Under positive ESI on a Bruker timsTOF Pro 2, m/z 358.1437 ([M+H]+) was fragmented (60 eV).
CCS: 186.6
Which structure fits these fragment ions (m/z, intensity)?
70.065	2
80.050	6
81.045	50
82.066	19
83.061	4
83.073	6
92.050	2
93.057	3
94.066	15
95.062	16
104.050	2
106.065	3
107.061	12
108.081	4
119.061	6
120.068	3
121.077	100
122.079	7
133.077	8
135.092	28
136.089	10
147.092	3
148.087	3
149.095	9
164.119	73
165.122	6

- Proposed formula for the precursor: C18H21ClN5O+
- Write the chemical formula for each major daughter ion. 164.119 C9H14N3+, 135.092 C8H11N2+, 121.077 C7H9N2+, 82.066 C5H8N+, 81.045 C4H5N2+
- Peak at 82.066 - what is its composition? C5H8N+
- Seeing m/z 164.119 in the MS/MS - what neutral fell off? C9H7ClN2O
- Empirical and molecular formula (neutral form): C18H20ClN5O
- Structure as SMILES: Clc1cccc(-c2noc(CCN3CCCC(c4ccn[nH]4)C3)n2)c1
